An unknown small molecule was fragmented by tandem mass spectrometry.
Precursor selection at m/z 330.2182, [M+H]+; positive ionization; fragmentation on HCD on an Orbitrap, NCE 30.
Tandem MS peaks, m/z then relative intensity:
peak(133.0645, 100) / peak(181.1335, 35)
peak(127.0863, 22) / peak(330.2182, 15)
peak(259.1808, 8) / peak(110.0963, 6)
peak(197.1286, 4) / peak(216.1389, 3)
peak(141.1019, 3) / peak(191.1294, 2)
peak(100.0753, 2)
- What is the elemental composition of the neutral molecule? C19H27N3O2
- In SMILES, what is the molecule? CCc1ccccc1C(=O)NC1CCN(C2CCN(C)C2=O)CC1
